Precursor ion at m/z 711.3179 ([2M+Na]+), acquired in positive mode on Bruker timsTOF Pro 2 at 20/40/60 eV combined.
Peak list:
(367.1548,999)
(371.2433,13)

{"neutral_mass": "344.1649", "formula": "C18H21FN4O2"}
